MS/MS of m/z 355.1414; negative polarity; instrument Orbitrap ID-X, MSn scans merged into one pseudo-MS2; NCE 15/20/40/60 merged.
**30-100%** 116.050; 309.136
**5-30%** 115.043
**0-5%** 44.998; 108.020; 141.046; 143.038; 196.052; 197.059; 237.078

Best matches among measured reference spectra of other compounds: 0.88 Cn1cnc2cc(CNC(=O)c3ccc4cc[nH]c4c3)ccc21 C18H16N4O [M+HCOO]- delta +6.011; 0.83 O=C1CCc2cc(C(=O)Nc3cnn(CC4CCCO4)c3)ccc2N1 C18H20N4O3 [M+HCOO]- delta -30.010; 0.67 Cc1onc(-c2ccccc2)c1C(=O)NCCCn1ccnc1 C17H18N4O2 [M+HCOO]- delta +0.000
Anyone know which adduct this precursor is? [M+HCOO]-
Which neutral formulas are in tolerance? C17H18N4O2 (+0.7 ppm), C10H18N10S (-1.5 ppm), C15H23N2O3P (-4.6 ppm), C12H18F4N4O (+4.9 ppm); 16 CHNOPSFCl formulas within 5 ppm
Best-fit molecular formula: C17H18N4O2
Anyone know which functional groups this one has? amide; benzene ring; indole; pyrazole
Output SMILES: O=C(Nc1cnn(CC2CCCO2)c1)c1ccc2[nH]ccc2c1
